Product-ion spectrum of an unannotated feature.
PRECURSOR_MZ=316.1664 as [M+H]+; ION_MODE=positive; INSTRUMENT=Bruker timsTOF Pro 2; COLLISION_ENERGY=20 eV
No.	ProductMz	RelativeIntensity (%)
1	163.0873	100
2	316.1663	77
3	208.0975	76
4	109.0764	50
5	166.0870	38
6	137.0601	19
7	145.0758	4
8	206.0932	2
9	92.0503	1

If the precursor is [M+H]+, then M = 316.1664 - 1.0073 = 315.1591 Da.
At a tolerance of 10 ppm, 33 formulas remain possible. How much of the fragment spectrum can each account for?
C14H22FN3O4 -1.0 ppm, 98%
C17H21N3O3 +2.6 ppm, 99%
C12H22ClN7O +5.4 ppm, 99%
C11H22N7O2P +5.9 ppm, 99%
Rather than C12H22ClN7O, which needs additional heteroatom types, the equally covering C17H21N3O3 is selected (+2.6 ppm, RDBE 9).
With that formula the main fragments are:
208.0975 C11H14NO3+, loss of C6H8N2
166.0870 C9H12NO2+, loss of C8H10N2O
163.0873 C9H11N2O+, loss of C8H11NO2
137.0601 C8H9O2+, loss of C9H13N3O
109.0764 C6H9N2+, loss of C11H13NO3
For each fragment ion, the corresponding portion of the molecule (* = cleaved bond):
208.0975 *C(=O)CCNC(=O)c1occc1C(C)C
166.0870 *CNC(=O)c1occc1C(C)C
163.0873 *CCC(=O)Nc1cccc(C)n1
137.0601 *C(=O)c1occc1C(C)C
The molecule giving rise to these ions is c1cc(C(C)C)c(C(=O)NCCC(=O)Nc2cccc(C)n2)o1 (C17H21N3O3).
